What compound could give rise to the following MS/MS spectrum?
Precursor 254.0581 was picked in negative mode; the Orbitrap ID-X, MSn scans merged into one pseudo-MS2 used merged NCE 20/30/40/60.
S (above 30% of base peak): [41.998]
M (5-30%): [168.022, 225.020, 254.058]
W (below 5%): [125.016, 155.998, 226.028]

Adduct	[M-H]-
Formula	C12H14ClNO3
Smiles	Cc1cc(Cl)ccc1C(=O)NC(C)CC(=O)O
